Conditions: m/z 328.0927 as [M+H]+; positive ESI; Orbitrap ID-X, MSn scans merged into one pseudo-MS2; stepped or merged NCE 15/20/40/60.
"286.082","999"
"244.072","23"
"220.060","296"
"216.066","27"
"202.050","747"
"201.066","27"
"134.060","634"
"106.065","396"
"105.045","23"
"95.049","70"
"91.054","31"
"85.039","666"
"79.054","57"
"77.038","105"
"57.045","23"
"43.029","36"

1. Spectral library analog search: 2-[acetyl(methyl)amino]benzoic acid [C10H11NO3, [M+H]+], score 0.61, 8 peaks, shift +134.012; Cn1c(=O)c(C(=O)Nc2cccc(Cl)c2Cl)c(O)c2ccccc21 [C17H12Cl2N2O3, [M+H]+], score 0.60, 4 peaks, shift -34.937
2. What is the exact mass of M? 327.0855
3. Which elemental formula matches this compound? C16H13N3O5
4. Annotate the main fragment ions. 286.082 C14H12N3O4+, 202.050 C11H8NO3+, 85.039 C3H5N2O+, 77.038 C6H5+, 43.029 CH3N2+
5. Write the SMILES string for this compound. CC(=O)Oc1c(C(=O)c2nnc(C)o2)c(=O)n(C)c2ccccc12
